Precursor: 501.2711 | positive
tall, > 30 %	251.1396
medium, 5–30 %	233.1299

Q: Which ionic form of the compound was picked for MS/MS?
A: [2M+H]+
Q: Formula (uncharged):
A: C13H18N2O3
Q: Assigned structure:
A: CC1(O)CCN(C(=O)c2onc3c2CCCC3)C1
Q: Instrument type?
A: Bruker timsTOF Pro 2
Q: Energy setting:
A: 20 eV
Q: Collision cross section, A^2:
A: 219.6
